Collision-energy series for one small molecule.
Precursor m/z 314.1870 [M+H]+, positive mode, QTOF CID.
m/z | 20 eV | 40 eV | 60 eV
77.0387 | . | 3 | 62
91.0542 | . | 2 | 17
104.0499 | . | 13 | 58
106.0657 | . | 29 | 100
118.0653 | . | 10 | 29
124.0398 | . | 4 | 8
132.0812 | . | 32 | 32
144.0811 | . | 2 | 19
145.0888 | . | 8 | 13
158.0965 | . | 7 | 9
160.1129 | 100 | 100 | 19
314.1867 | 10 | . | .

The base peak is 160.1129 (C11H14N+) when the collision energy is low and 106.0657 (C7H8N+) when it is high.
FRAGMENTS: 160.1129 C11H14N+; 145.0888 C10H11N+; 144.0811 C10H10N+; 132.0812 C9H10N+; 118.0653 C8H8N+; 106.0657 C7H8N+; 104.0499 C7H6N+; 91.0542 C7H7+
FORMULA: C18H23N3O2
SMILES: Cc1nc(C(=O)N(C)C2CCN(c3ccccc3)CC2)c(C)o1
NAME: N,2,5-trimethyl-N-(1-phenylpiperidin-4-yl)-1,3-oxazole-4-carboxamide
